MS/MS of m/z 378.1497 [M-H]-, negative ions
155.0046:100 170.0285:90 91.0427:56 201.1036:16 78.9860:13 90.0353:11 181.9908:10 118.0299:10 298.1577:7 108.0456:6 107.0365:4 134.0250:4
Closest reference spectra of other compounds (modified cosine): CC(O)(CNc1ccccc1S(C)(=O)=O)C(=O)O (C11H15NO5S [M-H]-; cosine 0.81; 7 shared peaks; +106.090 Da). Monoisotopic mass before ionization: 379.1566. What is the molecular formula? C18H25N3O4S. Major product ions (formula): 170.0285 C7H8NO2S-, 155.0046 C6H5NO2S-, 91.0427 C6H5N-. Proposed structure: CS(=O)(=O)c1cccc(NC(=O)C2CCN(C(=O)N3CCCC3)CC2)c1. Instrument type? Bruker timsTOF Pro 2. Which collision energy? 60 eV. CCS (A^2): 202.2.
